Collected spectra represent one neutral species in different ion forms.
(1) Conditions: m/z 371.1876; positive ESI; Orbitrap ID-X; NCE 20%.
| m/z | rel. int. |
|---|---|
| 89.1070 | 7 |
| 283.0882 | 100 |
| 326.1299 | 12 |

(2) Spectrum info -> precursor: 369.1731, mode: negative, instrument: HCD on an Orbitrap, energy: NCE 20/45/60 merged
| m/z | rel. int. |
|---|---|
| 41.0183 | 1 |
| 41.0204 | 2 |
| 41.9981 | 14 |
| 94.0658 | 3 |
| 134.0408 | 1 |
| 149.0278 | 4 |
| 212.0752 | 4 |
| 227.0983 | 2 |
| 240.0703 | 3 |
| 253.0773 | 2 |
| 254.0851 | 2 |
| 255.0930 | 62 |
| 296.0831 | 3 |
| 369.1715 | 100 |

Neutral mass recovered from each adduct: 370.1803 from 371.1876 as [M+H]+; 370.1804 from 369.1731 as [M-H]-.
Provide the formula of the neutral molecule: C20H23FN4O2
Product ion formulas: from the [M+H]+ precursor, 326.1299 C18H17FN3O2+; 283.0882 C16H12FN2O2+; 89.1070 C4H13N2+
Compound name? N-Desethyl Sunitinib
Output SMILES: CCNCCNC(=O)c1c(C)[nH]c(C=C2C(=O)Nc3ccc(F)cc32)c1C
